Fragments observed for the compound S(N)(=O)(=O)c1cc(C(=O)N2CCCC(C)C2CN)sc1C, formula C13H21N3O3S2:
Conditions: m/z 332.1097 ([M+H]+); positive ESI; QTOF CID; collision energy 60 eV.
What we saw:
# peak_mz  Height [%]  annotation
68.9799  4
84.0813  3  C5H10N+
93.0702  3  C7H9+
94.9954  100  C5H3S+
95.0859  7  C7H11+
98.0968  3  C6H12N+
110.9909  4
112.1132  6  C7H14N+
112.9522  3  C4HS2+
122.9908  11  C6H3OS+
129.9550  3
130.9630  6  C4H3OS2+
138.9857  7
157.9497  14
158.9580  16  C5H3O2S2+
186.9530  53  C6H3O3S2+
203.9795  32  C6H6NO3S2+
